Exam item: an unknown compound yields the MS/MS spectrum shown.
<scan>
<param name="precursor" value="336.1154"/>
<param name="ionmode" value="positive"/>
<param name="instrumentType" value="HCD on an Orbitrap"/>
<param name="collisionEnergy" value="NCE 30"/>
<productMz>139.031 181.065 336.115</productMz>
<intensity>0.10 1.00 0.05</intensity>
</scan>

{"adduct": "[M+H]+", "formula": "C21H18ClNO", "smiles": "O=C(NCCc1cccc(Cl)c1)c1ccc(-c2ccccc2)cc1"}
